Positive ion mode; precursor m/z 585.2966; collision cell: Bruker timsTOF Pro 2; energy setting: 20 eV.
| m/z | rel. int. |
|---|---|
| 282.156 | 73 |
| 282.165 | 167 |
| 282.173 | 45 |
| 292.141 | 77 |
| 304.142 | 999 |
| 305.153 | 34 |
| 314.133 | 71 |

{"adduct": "[2M+Na]+", "formula": "C17H19N3O"}
